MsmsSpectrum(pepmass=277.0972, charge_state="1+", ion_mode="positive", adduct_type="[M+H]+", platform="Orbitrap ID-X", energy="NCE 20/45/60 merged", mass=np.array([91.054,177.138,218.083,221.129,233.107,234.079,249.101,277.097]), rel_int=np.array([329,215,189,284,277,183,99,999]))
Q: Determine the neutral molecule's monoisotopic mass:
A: 276.0899
Q: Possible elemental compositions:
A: C17H12N2O2 (+0.2 ppm), C9H16N4O4S (+2.5 ppm), C12H13ClN6 (+3.3 ppm), C11H18Cl2N4 (-3.4 ppm); 18 CHNOPSFCl formulas within 5 ppm
Q: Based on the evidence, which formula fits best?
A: C17H12N2O2
Q: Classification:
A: Indoles and derivatives / N-alkylindoles
Q: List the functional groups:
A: benzene ring; indole
Q: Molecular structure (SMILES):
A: c1ccc2c(c1)=C(c1c(O)n(C)c3ccccc13)C(=O)N=2
Q: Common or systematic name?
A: Meisoindigo
